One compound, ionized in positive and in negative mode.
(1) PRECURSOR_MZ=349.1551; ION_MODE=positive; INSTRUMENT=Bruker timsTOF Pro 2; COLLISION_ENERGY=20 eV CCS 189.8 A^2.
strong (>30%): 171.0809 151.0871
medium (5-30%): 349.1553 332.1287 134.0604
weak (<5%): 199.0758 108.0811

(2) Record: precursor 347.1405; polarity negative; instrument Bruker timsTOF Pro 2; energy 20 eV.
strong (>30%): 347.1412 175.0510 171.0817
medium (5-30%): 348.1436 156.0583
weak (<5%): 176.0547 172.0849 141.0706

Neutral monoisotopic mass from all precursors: 348.1478 from 349.1551 as [M+H]+; 348.1478 from 347.1405 as [M-H]-.
Identify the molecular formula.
C21H20N2O3
Give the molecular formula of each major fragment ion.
from the [M+H]+ precursor, 332.1287 C21H18NO3+; 171.0809 C12H11O+; 151.0871 C8H11N2O+; 134.0604 C8H8NO+; 108.0811 C7H10N+
SMILES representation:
COc1ccc2cccc(CC(=O)Nc3ccc(C(N)=O)c(C)c3)c2c1
Annotated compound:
4-[2-(7-methoxynaphthalen-1-yl)acetamido]-2-methylbenzamide
